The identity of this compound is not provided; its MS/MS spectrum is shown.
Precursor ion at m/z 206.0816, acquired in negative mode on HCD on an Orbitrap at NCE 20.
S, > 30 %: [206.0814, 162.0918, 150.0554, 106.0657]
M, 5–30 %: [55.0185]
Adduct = [M-H]-
Neutral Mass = 207.0895
Precursor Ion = C11H12NO3-
Fragments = 162.0918 C10H12NO-, 150.0554 C8H8NO2-, 106.0657 C7H8N-, 55.0185 C3H3O-
Neutral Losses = CO2 (carbon dioxide) to 162.0918
Formula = C11H13NO3
Rdbe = 6
Groups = carboxylic acid, amide, benzene ring
Smiles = CCC(=O)Nc1ccc(C)cc1C(=O)O
